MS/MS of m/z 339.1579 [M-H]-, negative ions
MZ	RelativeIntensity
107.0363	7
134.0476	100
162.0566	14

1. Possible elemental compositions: C14H29FN2O2S2 (-0.8 ppm), C17H20N6O2 (+1.2 ppm), C15H33O2PS2 (-2.3 ppm), C22H22F2O (+3.8 ppm); 47 CHNOPSFCl formulas within 10 ppm
2. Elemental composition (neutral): C17H20N6O2
3. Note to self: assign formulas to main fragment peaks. 162.0566 C9H8NO2-; 134.0476 C5H4N5-
4. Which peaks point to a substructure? 134.0476 = deprotonated adenine
5. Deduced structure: COc1c(C)ccc(NC(=O)C(C)n2cnc3c(N)ncnc32)c1C
6. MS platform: Bruker timsTOF Pro 2
7. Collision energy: 40 eV
8. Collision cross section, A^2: 187.6
